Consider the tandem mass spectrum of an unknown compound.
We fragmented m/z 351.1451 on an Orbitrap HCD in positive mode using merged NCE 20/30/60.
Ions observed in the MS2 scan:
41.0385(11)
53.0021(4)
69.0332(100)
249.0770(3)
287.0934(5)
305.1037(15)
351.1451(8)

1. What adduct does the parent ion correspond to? [M+H]+
2. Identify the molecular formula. C19H18N4O3
3. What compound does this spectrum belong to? JAK3-IN-6
4. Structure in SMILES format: C=C(C)C(=O)Nc1cccc(-c2ncnc3[nH]cc(C(=O)OCC)c23)c1
